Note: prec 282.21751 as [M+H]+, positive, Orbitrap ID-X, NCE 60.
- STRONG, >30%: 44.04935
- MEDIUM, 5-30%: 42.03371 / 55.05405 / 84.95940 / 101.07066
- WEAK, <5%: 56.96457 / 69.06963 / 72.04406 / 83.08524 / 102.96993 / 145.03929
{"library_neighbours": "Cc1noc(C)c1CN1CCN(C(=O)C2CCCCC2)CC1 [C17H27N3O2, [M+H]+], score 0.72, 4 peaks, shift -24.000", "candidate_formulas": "C15H27N3O2 (-0.3 ppm), C10H28ClN7 (+2.7 ppm), C8H27N9S (-2.8 ppm), C12H28FN3O3 (-4.4 ppm)", "formula": "C15H27N3O2", "precursor_ion": "C15H28N3O2+", "fragments": "101.07066 C4H9N2O+; 55.05405 C4H7+; 44.04935 C2H6N+; 42.03371 C2H4N+", "smiles": "CCCC1CCCCC1CNC(=O)N1CC(=O)N(C)C1"}
